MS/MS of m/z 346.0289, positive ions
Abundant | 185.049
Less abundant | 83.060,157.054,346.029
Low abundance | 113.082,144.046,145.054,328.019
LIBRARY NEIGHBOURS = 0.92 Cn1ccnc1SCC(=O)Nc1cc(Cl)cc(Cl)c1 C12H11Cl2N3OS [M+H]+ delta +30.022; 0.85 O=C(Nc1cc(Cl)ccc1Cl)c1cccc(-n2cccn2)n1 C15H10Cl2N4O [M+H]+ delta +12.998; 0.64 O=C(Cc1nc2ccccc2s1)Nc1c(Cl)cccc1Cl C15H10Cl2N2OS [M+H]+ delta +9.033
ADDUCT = [M+H]+
NEUTRAL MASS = 345.0218
FORMULA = C12H13Cl2N5OS
SMILES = c1(SCC(=O)Nc2cc(Cl)cc(Cl)c2)nnc(CC)n1N
INSTRUMENT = Orbitrap ID-X
COLLISION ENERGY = 30% (normalized)
